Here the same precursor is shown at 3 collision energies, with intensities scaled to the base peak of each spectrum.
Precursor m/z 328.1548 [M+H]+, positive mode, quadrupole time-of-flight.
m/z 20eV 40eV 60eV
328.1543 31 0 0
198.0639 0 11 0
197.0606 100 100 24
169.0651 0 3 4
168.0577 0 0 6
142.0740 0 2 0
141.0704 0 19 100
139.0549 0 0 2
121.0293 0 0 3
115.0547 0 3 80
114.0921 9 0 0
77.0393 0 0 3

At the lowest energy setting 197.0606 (C13H9O2+) is the base peak; at the highest, 141.0704 (C11H9+) is.
FRAGMENTS: 197.0606 C13H9O2+, 141.0704 C11H9+
FORMULA: C19H21NO4
SMILES: COC1CC(CO)N(C(=O)c2ccc(Oc3ccccc3)cc2)C1
